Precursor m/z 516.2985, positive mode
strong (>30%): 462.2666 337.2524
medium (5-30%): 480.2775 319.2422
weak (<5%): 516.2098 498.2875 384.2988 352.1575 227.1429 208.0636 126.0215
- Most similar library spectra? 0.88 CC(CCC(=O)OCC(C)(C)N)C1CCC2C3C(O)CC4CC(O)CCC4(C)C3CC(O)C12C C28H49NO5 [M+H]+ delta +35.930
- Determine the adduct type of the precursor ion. [M+H]+
- What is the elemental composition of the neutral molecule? C26H45NO7S
- Predicted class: Lipids and lipid-like molecules / Steroids and steroid derivatives
- What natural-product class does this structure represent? Terpenoids / Steroids
- Structural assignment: CC(CCC(=O)NCCS(=O)(=O)O)C1CCC2C3C(O)CC4CC(O)CCC4(C)C3CC(O)C12C
- Name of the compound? Taurocholic acid
- Found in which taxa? Homo sapiens
- MS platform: Orbitrap ID-X
- Which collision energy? NCE 20
